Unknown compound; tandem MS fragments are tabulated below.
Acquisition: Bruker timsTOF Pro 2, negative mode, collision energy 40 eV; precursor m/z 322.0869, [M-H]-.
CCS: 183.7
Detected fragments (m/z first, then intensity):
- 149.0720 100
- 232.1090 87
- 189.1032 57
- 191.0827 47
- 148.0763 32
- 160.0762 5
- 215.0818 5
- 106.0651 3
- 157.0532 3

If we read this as [M-H]-, the neutral should be 322.0869 + 1.0073 = 323.0942 Da.
Candidates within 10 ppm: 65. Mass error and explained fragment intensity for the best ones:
C14H17N3O4S +0.6 ppm, 100%
C12H19F2N3OS2 +1.3 ppm, 100%
C13H15FN5O2P -1.7 ppm, 100%
Result: C14H17N3O4S (+0.6 ppm, RDBE 8). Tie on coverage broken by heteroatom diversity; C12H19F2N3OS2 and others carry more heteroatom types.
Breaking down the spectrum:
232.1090 C12H14N3O2-, loss of C2H2O2S
215.0818 C12H11N2O2-, loss of C2H5NO2S
191.0827 C10H11N2O2-, loss of C4H5NO2S
189.1032 C11H13N2O-, loss of C3H3NO3S
160.0762 C10H10NO-, loss of C4H6N2O3S
149.0720 C8H9N2O-, loss of C6H7NO3S
148.0763 C9H10NO-, loss of C5H6N2O3S
Annotation: NC(=O)NCc1ccc(C(=O)NC2(C(=O)O)CCSC2)cc1, C14H17N3O4S
